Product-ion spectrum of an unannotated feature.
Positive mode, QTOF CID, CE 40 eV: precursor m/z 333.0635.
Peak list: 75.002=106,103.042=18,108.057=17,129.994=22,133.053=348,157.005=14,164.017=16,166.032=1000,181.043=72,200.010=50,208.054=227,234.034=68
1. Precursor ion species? [M+H]+
2. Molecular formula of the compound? C12H11F3N4O2S
3. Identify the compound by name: 1-[3-(3-methoxyphenyl)-1,2,4-thiadiazol-5-yl]-3-(2,2,2-trifluoroethyl)urea
4. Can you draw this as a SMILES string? COc1cccc(-c2nsc(NC(=O)NCC(F)(F)F)n2)c1
